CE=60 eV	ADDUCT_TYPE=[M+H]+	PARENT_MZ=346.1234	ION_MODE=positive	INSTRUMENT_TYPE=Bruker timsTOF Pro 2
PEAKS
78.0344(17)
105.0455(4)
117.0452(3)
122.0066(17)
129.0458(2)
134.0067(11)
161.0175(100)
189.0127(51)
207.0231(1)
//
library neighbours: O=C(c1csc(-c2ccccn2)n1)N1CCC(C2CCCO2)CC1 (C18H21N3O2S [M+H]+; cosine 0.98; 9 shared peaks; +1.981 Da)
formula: C17H19N3O3S
fragments: 189.0127 C9H5N2OS+, 161.0175 C8H5N2S+, 78.0344 C5H4N+
smiles: CCOC(=O)C1(C)CCCN1C(=O)c1csc(-c2ccccn2)n1
name: ethyl 2-methyl-1-[2-(pyridin-2-yl)-1,3-thiazole-4-carbonyl]pyrrolidine-2-carboxylate
